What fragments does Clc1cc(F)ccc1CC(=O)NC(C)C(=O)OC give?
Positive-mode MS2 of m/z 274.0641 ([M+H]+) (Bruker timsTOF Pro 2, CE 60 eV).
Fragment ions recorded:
peak 143.0067 / 100 (C7H5ClF+)
peak 107.0299 / 28 (C7H4F+)
peak 108.0374 / 20 (C7H5F+)
peak 116.9907 / 10
peak 83.0301 / 5
CCS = 154.6
